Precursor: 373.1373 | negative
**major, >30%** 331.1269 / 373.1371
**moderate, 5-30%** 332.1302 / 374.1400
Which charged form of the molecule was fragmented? [M-H]-
Which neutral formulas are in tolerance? C20H20F2N2O3 (+1.0 ppm), C13H28FN2O5PS (+1.4 ppm), C13H17F3N8O2 (+5.1 ppm), C15H26F4N2S2 (-7.4 ppm), C14H29Cl2FN4S (-7.6 ppm); 102 CHNOPSFCl formulas within 10 ppm
Which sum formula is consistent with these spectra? C20H20F2N2O3
Assign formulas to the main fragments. 331.1269 C18H17F2N2O2-
Which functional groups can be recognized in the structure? amide, benzene ring, pyrrolidine, aryl fluoride
SMILES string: CC(=O)N1CCCC1C(=O)NCc1ccc(Oc2ccccc2F)c(F)c1
Instrument: Bruker timsTOF Pro 2
CE: 20 eV
CCS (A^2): 193.5
